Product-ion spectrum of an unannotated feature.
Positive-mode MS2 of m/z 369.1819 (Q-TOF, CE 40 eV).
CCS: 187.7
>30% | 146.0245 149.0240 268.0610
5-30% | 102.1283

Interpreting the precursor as [M+H]+ gives M = 369.1819 - 1.0073, i.e. 368.1746 Da.
Only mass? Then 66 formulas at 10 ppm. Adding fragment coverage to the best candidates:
C16H27F3N2O2S +0.2 ppm, 100%
C14H24N8O2S +0.9 ppm, 100%
C21H24N2O4 +2.8 ppm, 100%
C11H22F2N8O4 +3.8 ppm, 100%
C15H25N6O3P +5.6 ppm, 100%
Tied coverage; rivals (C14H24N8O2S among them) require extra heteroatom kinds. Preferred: C21H24N2O4, +2.8 ppm, RDBE 11.
Main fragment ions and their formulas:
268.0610 C15H10NO4+, loss of C6H15N
149.0240 C8H5O3+, loss of C13H20N2O
146.0245 C8H4NO2+, loss of C13H21NO2
102.1283 C6H16N+, loss of C15H9NO4
Substructure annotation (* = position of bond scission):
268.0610 *C(=O)c1ccccc1NC(=O)c1cccc2c1OCO2
149.0240 *C(=O)c1cccc2c1OCO2
146.0245 *C(=O)Nc1ccccc1C(*)=O
102.1283 *N(CCC)C(C)C
Correct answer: CCCN(C(=O)c1ccccc1NC(=O)c1cccc2c1OCO2)C(C)C with formula C21H24N2O4
